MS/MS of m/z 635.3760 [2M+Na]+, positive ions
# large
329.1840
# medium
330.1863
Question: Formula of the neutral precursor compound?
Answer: C17H26N2O3
Question: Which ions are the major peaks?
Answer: 329.1840 C17H26N2NaO3+
Question: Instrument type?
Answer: Bruker timsTOF Pro 2
Question: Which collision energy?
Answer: 40 eV
Question: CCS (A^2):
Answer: 256.0
